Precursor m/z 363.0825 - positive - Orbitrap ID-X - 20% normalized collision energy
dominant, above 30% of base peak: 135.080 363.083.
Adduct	[M+H]+
Candidate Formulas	C12H10F4N6O3 (+0.5 ppm), C8H15F5N2O8 (+1.0 ppm), C17H18N2O3S2 (-1.8 ppm), C15H18ClF2N2O2P (-2.8 ppm), C25H14OS (-3.6 ppm); 70 CHNOPSFCl formulas within 5 ppm
Formula	C17H18N2O3S2
Precursor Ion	C17H19N2O3S2+
Rdbe	10
Smiles	s1c(NCCc2ccc(OC)cc2)nc2c(S(C)(=O)=O)cccc12
